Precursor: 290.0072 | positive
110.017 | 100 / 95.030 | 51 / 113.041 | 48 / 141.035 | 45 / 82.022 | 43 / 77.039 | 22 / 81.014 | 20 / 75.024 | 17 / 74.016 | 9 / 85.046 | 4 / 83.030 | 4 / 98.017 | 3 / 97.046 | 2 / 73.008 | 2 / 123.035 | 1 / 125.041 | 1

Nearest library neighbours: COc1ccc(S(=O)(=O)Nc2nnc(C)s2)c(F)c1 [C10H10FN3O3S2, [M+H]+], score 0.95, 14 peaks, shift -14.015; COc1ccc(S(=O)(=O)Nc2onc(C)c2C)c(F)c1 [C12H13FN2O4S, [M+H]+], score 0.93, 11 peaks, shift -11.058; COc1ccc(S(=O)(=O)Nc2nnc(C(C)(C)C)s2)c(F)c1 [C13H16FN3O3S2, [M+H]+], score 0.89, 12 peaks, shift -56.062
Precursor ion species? [M+H]+
Which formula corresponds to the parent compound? C9H8FN3O3S2
Resolved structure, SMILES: COc1ccc(S(=O)(=O)Nc2nncs2)c(F)c1
MS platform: Bruker timsTOF Pro 2
Which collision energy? 60 eV
